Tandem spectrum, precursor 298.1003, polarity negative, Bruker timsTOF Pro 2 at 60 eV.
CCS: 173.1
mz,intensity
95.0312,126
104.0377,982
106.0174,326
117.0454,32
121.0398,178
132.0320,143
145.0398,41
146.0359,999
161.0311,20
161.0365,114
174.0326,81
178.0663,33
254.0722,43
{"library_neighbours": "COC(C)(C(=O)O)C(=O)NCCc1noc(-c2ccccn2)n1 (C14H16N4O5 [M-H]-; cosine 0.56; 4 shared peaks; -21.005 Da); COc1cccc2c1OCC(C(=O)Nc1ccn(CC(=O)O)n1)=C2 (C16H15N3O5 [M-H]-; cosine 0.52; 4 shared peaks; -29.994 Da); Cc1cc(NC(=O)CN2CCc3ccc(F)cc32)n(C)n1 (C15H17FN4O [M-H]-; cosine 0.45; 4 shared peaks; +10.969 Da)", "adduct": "[M-H]-", "neutral_mass": "299.1070", "formula": "C16H14FN3O2", "fragments": "146.0359 C7H4N3O-; 132.0320 C7H4N2O-; 121.0398 C6H5N2O-; 106.0174 C5H2N2O-; 104.0377 C6H4N2-", "smiles": "Cn1cc(C(=O)NCc2cccc(F)c2)c(-c2ccoc2)n1"}
